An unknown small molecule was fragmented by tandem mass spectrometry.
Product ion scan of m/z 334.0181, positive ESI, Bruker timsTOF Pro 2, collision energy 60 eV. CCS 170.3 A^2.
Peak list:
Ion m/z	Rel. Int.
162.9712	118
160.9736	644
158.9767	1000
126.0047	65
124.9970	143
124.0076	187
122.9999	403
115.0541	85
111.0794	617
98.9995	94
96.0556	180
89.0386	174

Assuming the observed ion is [M+H]+, M is 334.0181 - 1.0073 = 333.0108 Da.
Mass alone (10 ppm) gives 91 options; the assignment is C12H13Cl2N3O2S, error +0.8 ppm, RDBE 7.
Major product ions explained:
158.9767 C7H5Cl2+, loss of C5H9N3O2S
124.0076 C7H5Cl+, loss of C5H9ClN3O2S
122.9999 C7H4Cl+, loss of C5H10ClN3O2S
96.0556 C4H6N3+, loss of C8H8Cl2O2S
89.0386 C7H5+, loss of C5H9Cl2N3O2S
Portions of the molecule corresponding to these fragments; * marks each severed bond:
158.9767 *Cc1c(Cl)cccc1Cl
96.0556 *c1n[nH]c(CC)n1
The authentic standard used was 3-{[(2,6-dichlorophenyl)methanesulfonyl]methyl}-5-ethyl-1H-1,2,4-triazole, C12H13Cl2N3O2S, SMILES CCc1nc(CS(=O)(=O)Cc2c(Cl)cccc2Cl)n[nH]1.
